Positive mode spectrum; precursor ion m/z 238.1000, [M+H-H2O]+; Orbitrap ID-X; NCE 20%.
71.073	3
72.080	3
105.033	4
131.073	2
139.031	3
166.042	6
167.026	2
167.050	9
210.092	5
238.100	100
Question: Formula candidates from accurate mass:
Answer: C9H19FNO4P (-1.1 ppm), C13H18ClNO2 (+2.7 ppm), C12H18NO3P (+3.4 ppm); 8 CHNOPSFCl formulas within 5 ppm
Question: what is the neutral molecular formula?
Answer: C13H18ClNO2
Question: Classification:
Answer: Organoheterocyclic compounds > Oxazinanes
Question: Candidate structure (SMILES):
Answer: CC1NC(C)(C)COC1(O)c1cccc(Cl)c1
Question: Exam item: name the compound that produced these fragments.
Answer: Radafaxine
